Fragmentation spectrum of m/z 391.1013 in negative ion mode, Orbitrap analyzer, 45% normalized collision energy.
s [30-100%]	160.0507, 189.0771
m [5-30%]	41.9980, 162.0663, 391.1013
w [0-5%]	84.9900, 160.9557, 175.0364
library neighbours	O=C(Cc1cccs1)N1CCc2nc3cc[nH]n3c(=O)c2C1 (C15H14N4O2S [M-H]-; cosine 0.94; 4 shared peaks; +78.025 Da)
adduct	[M-H]-
formula	C18H15F3N4O3
precursor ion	C18H14F3N4O3-
fragments	84.9900 CF3O-; 41.9980 CNO-
diagnostic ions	41.9980 = cyanate
smiles	O=C(Cc1ccc(OC(F)(F)F)cc1)N1CCc2nc3cc[nH]n3c(=O)c2C1
